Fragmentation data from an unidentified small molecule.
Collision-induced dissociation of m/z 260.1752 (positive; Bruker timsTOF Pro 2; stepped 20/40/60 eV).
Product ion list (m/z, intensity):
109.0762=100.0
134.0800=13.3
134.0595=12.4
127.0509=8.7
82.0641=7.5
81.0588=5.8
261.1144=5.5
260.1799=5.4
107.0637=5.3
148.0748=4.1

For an [M+H]+ ion, the uncharged species has mass 260.1752 - 1.0073 = 259.1679 Da.
10 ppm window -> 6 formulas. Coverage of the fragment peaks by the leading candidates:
C15H21N3O -2.1 ppm, 80%
C8H18FN9 +3.9 ppm, 80%
C12H22FN3O2 -6.5 ppm, 75%
C14H26ClNO -9.1 ppm, 11%
Coverage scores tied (C15H21N3O, C8H18FN9); formula set to C15H21N3O (-2.1 ppm, RDBE 7).
Can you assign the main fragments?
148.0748 C9H10NO+, loss of C6H12N2
134.0595 C8H8NO+, loss of C7H14N2
109.0762 C6H9N2+, loss of C9H13NO
Which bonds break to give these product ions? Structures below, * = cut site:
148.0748 *N(C)c1ccccc1OCC
109.0762 *Cc1cn(C)nc1C
The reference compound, c1c(CN(C)c2ccccc2OCC)c(C)nn1C, has the formula C15H21N3O.
